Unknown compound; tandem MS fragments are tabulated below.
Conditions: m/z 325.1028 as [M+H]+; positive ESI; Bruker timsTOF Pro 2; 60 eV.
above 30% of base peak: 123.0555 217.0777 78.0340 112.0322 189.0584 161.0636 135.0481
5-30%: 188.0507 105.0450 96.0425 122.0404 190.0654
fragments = 217.0777 C12H10FN2O+; 188.0507 C11H7FNO+; 123.0555 C6H7N2O+; 112.0322 C6H5FO+; 78.0340 C5H4N+
formula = C15H17FN2O3S
rdbe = 8
smiles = C(NS(=O)(=O)CCC)c1ccc(Oc2cccc(F)c2)nc1
